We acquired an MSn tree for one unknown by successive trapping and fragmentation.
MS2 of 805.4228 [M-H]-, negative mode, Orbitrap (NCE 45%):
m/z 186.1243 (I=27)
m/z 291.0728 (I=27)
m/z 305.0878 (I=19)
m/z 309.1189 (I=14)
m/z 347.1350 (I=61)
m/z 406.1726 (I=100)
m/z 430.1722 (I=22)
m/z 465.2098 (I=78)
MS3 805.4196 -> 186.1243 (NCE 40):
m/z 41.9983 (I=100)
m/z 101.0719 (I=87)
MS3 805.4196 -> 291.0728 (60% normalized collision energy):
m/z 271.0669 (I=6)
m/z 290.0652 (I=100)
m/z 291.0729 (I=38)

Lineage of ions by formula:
C42H55F2N8O6- -(C34H39F2N5O4)-> C8H16N3O2-
{"formula": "C42H56F2N8O6", "class": "Amino acids, peptides, and analogues", "name": "Birinapant", "smiles": "CCC(NC(=O)C(C)NC)C(=O)N1CC(O)CC1Cc1c(-c2[nH]c3cc(F)ccc3c2CC2CC(O)CN2C(=O)C(CC)NC(=O)C(C)NC)[nH]c2cc(F)ccc12"}
